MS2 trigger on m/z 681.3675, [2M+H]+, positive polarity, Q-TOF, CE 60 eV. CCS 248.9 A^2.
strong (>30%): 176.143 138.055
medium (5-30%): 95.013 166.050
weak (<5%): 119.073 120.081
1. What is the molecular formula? C20H24N2O3
2. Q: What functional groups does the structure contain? amide, benzene ring, furan
3. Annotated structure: CC(NC(=O)c1ccoc1)C(=O)N1CC(C(C)(C)C)c2ccccc21
